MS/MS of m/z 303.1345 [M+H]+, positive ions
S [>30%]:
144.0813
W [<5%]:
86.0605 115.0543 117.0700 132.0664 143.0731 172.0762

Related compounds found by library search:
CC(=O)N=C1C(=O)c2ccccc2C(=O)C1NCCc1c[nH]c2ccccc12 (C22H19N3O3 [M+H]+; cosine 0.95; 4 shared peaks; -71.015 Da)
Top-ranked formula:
C16H18N2O4
Which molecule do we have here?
4-[2-(4-methyl-1H-indol-3-yl)acetyl]morpholine-2-carboxylic acid
Tentative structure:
Cc1cccc2[nH]cc(CC(=O)N3CCOC(C(=O)O)C3)c12
MS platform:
Bruker timsTOF Pro 2
Energy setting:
40 eV
Collision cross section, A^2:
166.3
